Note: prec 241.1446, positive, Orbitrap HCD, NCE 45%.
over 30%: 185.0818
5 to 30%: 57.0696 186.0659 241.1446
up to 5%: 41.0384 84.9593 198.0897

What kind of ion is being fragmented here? [M+H]+. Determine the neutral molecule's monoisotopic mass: 240.1375. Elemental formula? C14H16N4. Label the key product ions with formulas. 185.0818 C10H9N4+; 57.0696 C4H9+. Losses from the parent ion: C4H8 (butene) to 185.0818. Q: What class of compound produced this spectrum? Organoheterocyclic compounds > Quinolines and derivatives > Imidazoquinolines. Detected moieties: benzene ring, pyridine, imidazole. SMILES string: CC(C)Cn1cnc2c(N)nc3ccccc3c21. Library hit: Imiquimod.
